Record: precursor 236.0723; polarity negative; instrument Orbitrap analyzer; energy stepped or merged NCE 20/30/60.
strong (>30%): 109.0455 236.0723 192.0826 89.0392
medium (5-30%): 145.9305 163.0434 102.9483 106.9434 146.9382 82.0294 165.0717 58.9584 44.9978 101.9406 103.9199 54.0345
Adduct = [M-H]-
Neutral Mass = 237.0801
Precursor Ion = C12H11FNO3-
Fragments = 192.0826 C11H11FNO-; 109.0455 C7H6F-; 89.0392 C7H5-
Neutral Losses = CO2 (carbon dioxide) to 192.0826
Formula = C12H12FNO3
Rdbe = 7
Groups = carboxylic acid, amide, benzene ring, aryl fluoride
Smiles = Cc1cc(F)cc(C(=O)NC2(C(=O)O)CC2)c1
